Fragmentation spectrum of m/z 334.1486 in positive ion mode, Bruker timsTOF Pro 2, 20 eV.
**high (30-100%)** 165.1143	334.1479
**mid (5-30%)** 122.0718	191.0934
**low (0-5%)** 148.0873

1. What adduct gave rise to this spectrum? [M+H]+
2. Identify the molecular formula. C16H17F2N5O
3. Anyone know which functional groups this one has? urea, benzene ring, piperazine, aryl fluoride
4. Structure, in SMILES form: O=C(NCc1cc(F)ccc1F)N1CCN(c2cccnn2)CC1
